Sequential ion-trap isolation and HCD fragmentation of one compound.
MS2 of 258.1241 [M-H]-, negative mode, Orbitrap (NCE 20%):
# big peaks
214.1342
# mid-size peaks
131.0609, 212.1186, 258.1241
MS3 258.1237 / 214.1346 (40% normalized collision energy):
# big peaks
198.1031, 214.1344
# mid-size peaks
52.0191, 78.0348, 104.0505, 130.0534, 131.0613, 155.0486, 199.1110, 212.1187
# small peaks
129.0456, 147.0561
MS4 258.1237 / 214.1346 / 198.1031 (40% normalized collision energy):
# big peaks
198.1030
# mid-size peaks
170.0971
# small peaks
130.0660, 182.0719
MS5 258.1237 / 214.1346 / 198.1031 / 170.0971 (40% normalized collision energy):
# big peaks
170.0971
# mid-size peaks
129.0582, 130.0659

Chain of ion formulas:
C14H16N3O2-, minus CO2 gives C13H16N3-, minus CH4 gives C12H12N3-, minus N2 gives C12H12N-
1. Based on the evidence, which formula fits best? C14H17N3O2
2. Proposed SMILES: CC(C)(C)c1cc(C(=O)O)nn1Cc1cccnc1
